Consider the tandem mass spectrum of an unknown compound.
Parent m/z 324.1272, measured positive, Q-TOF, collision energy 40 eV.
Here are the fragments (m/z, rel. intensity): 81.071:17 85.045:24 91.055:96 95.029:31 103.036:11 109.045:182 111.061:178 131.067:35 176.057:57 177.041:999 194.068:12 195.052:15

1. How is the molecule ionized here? [M+H]+
2. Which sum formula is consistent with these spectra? C14H15F2N5O2
3. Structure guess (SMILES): n1cn(C)c(=O)c2[nH]nc(C(=O)NCC34CCCC3C4(F)F)c12
